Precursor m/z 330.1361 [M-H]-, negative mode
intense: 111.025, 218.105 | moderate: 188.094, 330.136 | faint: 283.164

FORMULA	C16H18FN5O2
SMILES	CCc1cc(NCC(O)COc2cccc(F)c2)n2ncnc2n1
INSTRUMENT	Bruker timsTOF Pro 2
COLLISION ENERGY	20 eV
CCS	182.9
